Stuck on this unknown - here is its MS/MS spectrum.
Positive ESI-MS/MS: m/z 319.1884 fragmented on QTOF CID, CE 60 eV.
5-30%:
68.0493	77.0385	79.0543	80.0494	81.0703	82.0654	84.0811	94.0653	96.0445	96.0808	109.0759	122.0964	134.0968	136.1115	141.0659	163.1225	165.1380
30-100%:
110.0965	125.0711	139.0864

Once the [M+H]+ adduct is accounted for, M = 319.1884 - 1.0073 = 318.1811 Da.
Of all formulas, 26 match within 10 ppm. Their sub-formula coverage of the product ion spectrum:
C12H23FN6O3 -1.4 ppm, 100%
C15H22N6O2 +2.2 ppm, 100%
C13H27N4O3P -3.0 ppm, 100%
C14H26N2O6 +6.4 ppm, 86%
C12H26N6O2S -8.4 ppm, 100%
Tied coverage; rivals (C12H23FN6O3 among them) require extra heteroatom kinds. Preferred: C15H22N6O2, +2.2 ppm, RDBE 8.
Annotated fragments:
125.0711 C6H9N2O+, loss of C9H14N4O
110.0965 C7H12N+, loss of C8H11N5O2
96.0808 C6H10N+, loss of C9H13N5O2
82.0654 C5H8N+, loss of C10H15N5O2
80.0494 C5H6N+, loss of C10H17N5O2
Which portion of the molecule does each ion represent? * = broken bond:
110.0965 *CC1CCCCN1C*
82.0654 *C1CCCCN1*
80.0494 *C1CCCCN1*
All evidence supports C15H22N6O2 with the connectivity Cn1c(CN2CCCCC2Cn2cncn2)cc(=O)n(C)c1=O.
